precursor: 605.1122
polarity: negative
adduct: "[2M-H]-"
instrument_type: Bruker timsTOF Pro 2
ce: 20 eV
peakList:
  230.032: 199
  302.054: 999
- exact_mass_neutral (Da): 303.0599
- Based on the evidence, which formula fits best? C12H17NO4S2
- Assigned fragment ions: 302.054 C12H16NO4S2-, 230.032 C9H12NO2S2-
- Best-matching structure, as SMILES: Cc1cc(C)c(S(=O)(=O)N(CCC(=O)O)C2CC2)s1
